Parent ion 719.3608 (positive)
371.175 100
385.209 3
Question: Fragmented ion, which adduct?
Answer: [2M+Na]+
Question: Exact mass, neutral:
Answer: 348.1849
Question: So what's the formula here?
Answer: C19H25FN2O3
Question: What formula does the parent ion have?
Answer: C38H50F2N4NaO6+
Question: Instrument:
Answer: Bruker timsTOF Pro 2
Question: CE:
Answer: 60 eV
Question: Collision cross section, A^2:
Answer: 266.5
